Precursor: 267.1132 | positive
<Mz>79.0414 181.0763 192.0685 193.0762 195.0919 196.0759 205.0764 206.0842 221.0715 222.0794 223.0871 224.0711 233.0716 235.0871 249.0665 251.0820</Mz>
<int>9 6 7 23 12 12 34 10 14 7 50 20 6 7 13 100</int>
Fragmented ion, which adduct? [M+H]+. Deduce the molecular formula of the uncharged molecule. C16H14N2O2. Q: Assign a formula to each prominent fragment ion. 251.0820 C15H11N2O2+, 224.0711 C14H10NO2+, 223.0871 C14H11N2O+, 205.0764 C14H9N2+, 193.0762 C13H9N2+. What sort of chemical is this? Benzene and substituted derivatives. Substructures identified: methoxy, nitrile, benzene ring, pyridine. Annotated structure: COc1ccc(C=C(C#N)c2cccnc2)cc1OC. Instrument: Orbitrap ID-X. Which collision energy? NCE 60.
